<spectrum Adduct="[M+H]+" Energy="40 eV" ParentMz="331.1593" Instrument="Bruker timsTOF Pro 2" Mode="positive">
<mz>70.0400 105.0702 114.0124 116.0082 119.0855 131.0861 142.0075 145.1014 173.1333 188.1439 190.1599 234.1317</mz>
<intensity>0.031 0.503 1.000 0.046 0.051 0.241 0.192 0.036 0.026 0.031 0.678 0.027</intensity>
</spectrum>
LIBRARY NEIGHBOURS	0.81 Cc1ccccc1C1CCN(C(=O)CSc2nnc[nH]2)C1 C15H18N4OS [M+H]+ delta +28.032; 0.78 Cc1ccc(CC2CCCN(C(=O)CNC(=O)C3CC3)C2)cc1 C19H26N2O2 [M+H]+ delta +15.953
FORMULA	C17H22N4OS
SMILES	Cc1ccc(CC2CCCN(C(=O)CSc3nnc[nH]3)C2)cc1
NAME	1-{3-[(4-methylphenyl)methyl]piperidin-1-yl}-2-(4H-1,2,4-triazol-3-ylsulfanyl)ethan-1-one
